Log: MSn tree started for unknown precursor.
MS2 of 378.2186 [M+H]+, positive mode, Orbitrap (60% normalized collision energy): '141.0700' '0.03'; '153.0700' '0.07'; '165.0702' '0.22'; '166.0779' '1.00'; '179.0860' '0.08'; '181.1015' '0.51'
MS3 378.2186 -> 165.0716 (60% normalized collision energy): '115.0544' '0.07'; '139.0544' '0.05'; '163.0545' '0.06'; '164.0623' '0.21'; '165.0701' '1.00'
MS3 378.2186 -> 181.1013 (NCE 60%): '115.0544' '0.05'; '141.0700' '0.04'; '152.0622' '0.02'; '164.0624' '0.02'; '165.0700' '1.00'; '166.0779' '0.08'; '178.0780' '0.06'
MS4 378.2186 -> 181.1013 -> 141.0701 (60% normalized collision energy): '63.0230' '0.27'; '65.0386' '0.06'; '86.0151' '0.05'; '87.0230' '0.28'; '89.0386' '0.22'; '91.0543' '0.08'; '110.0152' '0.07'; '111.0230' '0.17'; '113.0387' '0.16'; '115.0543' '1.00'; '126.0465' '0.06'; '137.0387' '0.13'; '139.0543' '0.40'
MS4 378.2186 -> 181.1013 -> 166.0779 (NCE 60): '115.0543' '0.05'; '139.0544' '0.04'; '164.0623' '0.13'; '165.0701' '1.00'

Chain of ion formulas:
C23H28N3O2+ -(C9H15N3O2)-> C14H13+ -(C3H4)-> C11H9+
C23H28N3O2+ -(C9H15N3O2)-> C14H13+ -(CH3)-> C13H10+
1. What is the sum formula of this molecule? C23H27N3O2
2. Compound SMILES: COc1nc(OCc2cccc(-c3ccccc3)c2C)ccc1CNCCN
